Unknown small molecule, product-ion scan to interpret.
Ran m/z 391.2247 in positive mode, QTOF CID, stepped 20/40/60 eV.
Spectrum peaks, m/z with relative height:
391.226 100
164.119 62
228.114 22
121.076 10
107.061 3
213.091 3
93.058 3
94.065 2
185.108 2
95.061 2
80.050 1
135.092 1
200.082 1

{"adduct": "[M+H]+", "formula": "C22H26N6O", "smiles": "CCc1c(NC(=O)N2CCN(c3ccncc3)CC2)cnn1-c1cccc(C)c1"}
